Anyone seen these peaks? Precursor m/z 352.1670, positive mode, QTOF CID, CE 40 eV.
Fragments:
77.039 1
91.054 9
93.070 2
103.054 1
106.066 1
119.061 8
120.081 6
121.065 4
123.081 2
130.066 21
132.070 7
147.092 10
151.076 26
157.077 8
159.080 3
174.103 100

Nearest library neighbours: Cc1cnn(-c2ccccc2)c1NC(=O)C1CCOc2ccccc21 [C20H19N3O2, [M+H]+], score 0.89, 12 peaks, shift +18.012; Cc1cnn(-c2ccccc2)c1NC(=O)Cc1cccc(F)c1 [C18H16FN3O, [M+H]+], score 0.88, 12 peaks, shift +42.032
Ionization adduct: [M+H]+
What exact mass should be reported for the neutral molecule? 351.1583
From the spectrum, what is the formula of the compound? C20H21N3O3
State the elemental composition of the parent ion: C20H22N3O3+
Are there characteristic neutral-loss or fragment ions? 91.054 = benzyl/tropylium
In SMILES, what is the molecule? COc1cccc(OC)c1CC(=O)Nc1c(C)cnn1-c1ccccc1
